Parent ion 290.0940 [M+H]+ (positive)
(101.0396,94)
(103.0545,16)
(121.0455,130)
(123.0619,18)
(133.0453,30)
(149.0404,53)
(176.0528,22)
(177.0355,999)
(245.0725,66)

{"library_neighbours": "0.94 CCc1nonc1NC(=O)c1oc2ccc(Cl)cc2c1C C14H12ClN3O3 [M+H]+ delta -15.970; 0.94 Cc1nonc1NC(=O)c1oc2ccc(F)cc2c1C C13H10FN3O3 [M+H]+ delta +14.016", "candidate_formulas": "C8H20ClN3O4S (+1.4 ppm), C14H12FN3O3 (+1.6 ppm), C9H15F4N3OS (-1.6 ppm), C12H17FNO4P (-4.1 ppm); 42 CHNOPSFCl formulas within 10 ppm", "formula": "C14H12FN3O3", "fragments": "177.0355 C10H6FO2+; 149.0404 C9H6FO+; 121.0455 C8H6F+", "smiles": "CCc1nonc1NC(=O)c1oc2ccc(F)cc2c1C", "instrument": "Bruker timsTOF Pro 2", "collision_energy": "40 eV", "ccs": "161.9"}
